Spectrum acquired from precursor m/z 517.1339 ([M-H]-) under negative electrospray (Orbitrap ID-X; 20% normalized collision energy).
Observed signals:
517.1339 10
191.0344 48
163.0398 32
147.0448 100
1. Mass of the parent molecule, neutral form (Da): 518.1424
2. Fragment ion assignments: 191.0344 C10H7O4-, 163.0398 C9H7O3-, 147.0448 C9H7O2-
3. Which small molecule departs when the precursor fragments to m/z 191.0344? C15H18O8
4. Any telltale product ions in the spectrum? 163.0398 = coumarate
5. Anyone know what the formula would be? C25H26O12
6. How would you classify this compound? Cinnamic acids and derivatives
7. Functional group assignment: ester; lactone; phenol; alcohol; glycoside; benzene ring
8. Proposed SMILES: O=C(C=Cc1ccc(O)cc1)OCC1=CC2OC(=O)C3=COC(OC4OC(CO)C(O)C(O)C4O)C1C32
9. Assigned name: 10-O-Coumaroyl-10-O-deacetylasperuloside
